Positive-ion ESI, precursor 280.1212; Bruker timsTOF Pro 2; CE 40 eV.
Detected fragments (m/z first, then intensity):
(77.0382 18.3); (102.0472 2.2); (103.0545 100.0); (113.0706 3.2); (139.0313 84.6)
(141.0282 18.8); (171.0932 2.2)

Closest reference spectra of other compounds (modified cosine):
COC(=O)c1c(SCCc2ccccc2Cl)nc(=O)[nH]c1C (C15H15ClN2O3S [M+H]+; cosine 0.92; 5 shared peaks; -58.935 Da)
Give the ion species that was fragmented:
[M+H]+
Elemental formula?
C14H18ClN3O
What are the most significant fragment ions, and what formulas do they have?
139.0313 C8H8Cl+, 113.0706 C5H9N2O+, 103.0545 C8H7+, 77.0382 C6H5+
Top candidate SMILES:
CCCc1noc(CNC(C)c2ccccc2Cl)n1
Proper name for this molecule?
[1-(2-chlorophenyl)ethyl][(3-propyl-1,2,4-oxadiazol-5-yl)methyl]amine
